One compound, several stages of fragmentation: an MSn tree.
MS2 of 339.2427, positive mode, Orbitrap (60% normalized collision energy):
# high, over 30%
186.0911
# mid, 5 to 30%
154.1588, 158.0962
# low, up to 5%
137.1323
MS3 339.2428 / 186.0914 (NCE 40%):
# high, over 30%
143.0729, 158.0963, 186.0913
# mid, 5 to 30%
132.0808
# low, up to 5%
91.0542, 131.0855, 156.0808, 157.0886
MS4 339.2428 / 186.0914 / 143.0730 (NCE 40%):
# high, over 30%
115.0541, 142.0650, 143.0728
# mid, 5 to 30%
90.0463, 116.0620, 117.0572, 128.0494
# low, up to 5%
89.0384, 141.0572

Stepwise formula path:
C22H31N2O+, minus C10H19N gives C12H12NO+, minus C2H3O gives C10H9N+
- Which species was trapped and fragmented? [M+H]+
- what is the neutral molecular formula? C22H30N2O
- Report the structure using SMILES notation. Cc1[nH]c2c(C)cccc2c(=O)c1CN1CC2(C)CC1CC(C)(C)C2
